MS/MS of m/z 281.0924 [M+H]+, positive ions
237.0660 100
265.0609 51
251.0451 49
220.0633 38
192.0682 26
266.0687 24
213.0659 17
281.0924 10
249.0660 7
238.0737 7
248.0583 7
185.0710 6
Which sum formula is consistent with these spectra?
C16H12N2O3
What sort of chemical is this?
Alkaloids and derivatives > Indolonaphthyridine alkaloids
Origin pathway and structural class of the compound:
Alkaloids; Tryptophan alkaloids
Q: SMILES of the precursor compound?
COc1c(OC)c2nccc3c4ccccc4n(c1=O)c23
What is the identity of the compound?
4,5-DIMETHOXYCANTHIN-6-ONE
Source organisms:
Picrasma quassioides
Instrument:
Orbitrap ID-X
Which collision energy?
45% (normalized)
